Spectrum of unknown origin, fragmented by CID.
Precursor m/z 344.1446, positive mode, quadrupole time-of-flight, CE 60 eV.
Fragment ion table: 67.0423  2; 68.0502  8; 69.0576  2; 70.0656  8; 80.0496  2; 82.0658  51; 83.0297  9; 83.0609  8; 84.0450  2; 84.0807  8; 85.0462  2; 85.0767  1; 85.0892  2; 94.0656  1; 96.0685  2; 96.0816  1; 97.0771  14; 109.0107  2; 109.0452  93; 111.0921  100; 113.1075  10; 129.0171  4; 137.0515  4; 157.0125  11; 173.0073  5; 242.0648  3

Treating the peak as [M+H]+ leaves a neutral of 344.1446 - 1.0073 = 343.1373 Da.
Elemental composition C15H22FN3O3S (+2.1 ppm, RDBE 6), picked from 60 formulas within 10 ppm.
Key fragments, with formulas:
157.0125 C7H6FOS+, loss of C8H17N3O2
113.1075 C6H13N2+, loss of C9H10FNO3S
111.0921 C6H11N2+, loss of C9H12FNO3S
109.0452 C7H6F+, loss of C8H17N3O3S; fluorobenzyl
97.0771 C5H9N2+, loss of C10H14FNO3S
82.0658 C5H8N+, loss of C10H15FN2O3S
70.0656 C4H8N+, loss of C11H15FN2O3S
The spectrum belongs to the C15H22FN3O3S compound CNC(=O)CN1CCCN(S(=O)(=O)c2cc(C)cc(F)c2)CC1.
